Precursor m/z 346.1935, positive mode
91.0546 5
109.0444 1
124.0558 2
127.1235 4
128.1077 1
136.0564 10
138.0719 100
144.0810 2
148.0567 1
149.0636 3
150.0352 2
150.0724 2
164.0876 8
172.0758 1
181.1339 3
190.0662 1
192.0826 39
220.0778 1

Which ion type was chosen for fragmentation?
[M+H]+
Neutral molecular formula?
C19H24FN3O2
Functional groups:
lactam; benzene ring; aryl fluoride
Structure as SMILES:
Cc1ccc(N2CC(c3nc(CCC(C)(C)C)no3)CC2=O)c(F)c1
MS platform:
Bruker timsTOF Pro 2
CE:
40 eV
Collision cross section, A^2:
191.6
